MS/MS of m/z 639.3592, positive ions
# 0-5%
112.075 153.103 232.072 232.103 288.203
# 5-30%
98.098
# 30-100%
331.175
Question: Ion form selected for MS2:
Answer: [2M+Na]+
Question: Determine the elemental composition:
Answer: C15H24N4O3
Question: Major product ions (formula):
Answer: 331.175 C15H24N4NaO3+, 98.098 C6H12N+
Question: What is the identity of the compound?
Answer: 2-[cyclopropyl(ethyl)amino]-1-[(2R,3S)-2-methyl-3-(3-methyl-1,2,4-oxadiazol-5-yl)morpholin-4-yl]ethan-1-one
Question: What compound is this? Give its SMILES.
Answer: CCN(CC(=O)N1CCOC(C)C1c1nc(C)no1)C1CC1
Question: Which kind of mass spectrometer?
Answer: Bruker timsTOF Pro 2
Question: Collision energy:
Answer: 60 eV
Question: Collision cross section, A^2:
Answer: 246.9
